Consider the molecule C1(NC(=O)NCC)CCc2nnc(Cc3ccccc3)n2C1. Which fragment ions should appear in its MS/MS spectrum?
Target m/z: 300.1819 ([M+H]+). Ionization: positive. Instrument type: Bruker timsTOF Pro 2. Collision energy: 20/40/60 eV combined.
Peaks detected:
mz,intensity
82.0290,39
91.0549,165
134.0722,175
173.0952,67
177.0777,371
212.1184,190
229.1448,85
255.1242,795
300.1823,999
